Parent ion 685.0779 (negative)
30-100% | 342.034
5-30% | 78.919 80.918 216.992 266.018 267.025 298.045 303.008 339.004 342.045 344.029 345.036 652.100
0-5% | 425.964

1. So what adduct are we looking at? [2M-H]-
2. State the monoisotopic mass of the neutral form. 343.0419
3. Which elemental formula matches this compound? C14H18BrNO4
4. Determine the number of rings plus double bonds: 6
5. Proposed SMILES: COc1cc(Br)ccc1C(C)NC(=O)C(C)(C)C(=O)O
6. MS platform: Bruker timsTOF Pro 2
7. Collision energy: 20/40/60 eV combined
8. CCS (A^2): 229.6
